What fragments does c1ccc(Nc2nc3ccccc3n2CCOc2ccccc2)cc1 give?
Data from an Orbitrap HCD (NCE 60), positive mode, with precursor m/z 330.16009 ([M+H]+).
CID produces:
    mz 133.06305 abund 100
    mz 208.08684 abund 51
    mz 209.09471 abund 43
    mz 105.06941 abund 20
    mz 236.11822 abund 14
    mz 210.10249 abund 12
    mz 93.06945 abund 6
    mz 119.06002 abund 5
